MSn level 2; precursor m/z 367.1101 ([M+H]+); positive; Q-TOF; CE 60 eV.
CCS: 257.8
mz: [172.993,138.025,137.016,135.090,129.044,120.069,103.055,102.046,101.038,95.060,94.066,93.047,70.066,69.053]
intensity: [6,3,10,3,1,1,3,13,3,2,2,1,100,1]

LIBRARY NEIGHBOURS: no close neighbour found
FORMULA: C17H20Cl2N4O
PRECURSOR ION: C17H21Cl2N4O+
DIAGNOSTIC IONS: 70.066 = pyrrolinium (proline/pyrrolidine immonium)
SMILES: CC(NC(=O)N1CCCC1c1cnn(C)c1)c1ccc(Cl)cc1Cl
